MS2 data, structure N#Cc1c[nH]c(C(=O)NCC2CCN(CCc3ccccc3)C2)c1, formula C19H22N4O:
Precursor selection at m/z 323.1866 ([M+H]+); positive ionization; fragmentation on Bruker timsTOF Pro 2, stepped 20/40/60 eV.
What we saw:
77.040:47 79.055:54 103.055:66 105.070:407 188.144:121 205.171:348 323.187:999
